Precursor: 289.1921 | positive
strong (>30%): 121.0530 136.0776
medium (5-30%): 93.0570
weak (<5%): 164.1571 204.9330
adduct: [M+H-NH3]+
neutral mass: 305.2103
candidate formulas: C15H32NO3P (-2.0 ppm), C17H27N3O2 (+3.4 ppm), C22H27N (-9.8 ppm); 10 CHNOPSFCl formulas within 10 ppm
formula: C17H27N3O2
fragments: 136.0776 C8H10NO+, 121.0530 C7H7NO+, 93.0570 C6H7N+
groups: amide
smiles: C1(C(CC(N)=O)NC(=O)c2cc[nH]c2C(C)C)CCCCC1
name: 3-cyclohexyl-3-{[2-(propan-2-yl)-1H-pyrrol-3-yl]formamido}propanamide
instrument: Bruker timsTOF Pro 2
collision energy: 60 eV
ccs: 171.6
